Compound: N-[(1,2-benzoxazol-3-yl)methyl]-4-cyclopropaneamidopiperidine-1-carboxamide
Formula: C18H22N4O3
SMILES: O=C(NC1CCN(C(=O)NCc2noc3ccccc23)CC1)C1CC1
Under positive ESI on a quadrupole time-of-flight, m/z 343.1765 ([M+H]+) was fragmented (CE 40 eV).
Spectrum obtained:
ProductMz & Int. \\
69.0340 & 7 \\
84.0813 & 16 \\
86.0605 & 3 \\
101.1077 & 3 \\
127.0874 & 100 \\
132.0450 & 6 \\
152.1078 & 2 \\
169.1345 & 5 \\
195.1133 & 8 \\
